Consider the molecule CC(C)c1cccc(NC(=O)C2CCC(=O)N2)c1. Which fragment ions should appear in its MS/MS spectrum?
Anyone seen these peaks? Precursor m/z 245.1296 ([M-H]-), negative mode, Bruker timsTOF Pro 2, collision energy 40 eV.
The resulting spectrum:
82.0313:4 118.0666:10 119.0745:7 134.0976:100
Collision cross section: 165.4
